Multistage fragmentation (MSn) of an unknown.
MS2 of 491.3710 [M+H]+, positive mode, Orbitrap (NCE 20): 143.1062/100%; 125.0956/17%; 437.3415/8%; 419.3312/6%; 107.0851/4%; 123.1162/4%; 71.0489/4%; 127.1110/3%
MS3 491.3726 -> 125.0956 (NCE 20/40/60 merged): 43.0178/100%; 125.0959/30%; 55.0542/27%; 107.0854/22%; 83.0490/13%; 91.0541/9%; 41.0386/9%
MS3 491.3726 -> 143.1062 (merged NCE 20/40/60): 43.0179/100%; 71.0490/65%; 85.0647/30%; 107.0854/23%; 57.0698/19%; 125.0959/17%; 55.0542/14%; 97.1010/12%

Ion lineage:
C30H51O5+ -(C22H38O4)-> C8H13O+
C30H51O5+ -(C22H36O3)-> C8H15O2+
Suggest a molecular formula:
C30H50O5
Compound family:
Terpene glycosides
Identify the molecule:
Cycloastragenol
Propose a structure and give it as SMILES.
CC(C)(O)C1CCC(C)(C2C(O)CC3(C)C4CC(O)C5C(C)(C)C(O)CCC56CC46CCC23C)O1
Which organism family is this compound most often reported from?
Fabaceae
